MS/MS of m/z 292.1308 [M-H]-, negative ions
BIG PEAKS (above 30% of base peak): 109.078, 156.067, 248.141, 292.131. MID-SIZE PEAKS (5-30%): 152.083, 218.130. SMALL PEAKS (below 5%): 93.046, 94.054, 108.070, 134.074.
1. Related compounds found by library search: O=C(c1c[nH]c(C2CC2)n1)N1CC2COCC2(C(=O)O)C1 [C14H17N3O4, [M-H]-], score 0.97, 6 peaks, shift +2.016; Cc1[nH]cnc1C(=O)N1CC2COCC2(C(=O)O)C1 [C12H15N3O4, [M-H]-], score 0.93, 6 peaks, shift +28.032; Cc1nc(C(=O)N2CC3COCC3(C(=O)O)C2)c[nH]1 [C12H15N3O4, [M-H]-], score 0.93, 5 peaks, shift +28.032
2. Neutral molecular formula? C14H19N3O4
3. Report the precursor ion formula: C14H18N3O4-
4. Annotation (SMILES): CC(C)c1nc(C(=O)N2CC3COCC3(C(=O)O)C2)c[nH]1
5. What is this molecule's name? rac-(3aR,6aR)-5-[2-(propan-2-yl)-1H-imidazole-4-carbonyl]-hexahydro-1H-furo[3,4-c]pyrrole-3a-carboxylic acid
6. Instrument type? Bruker timsTOF Pro 2
7. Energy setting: 20/40/60 eV combined
8. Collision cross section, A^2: 168.3
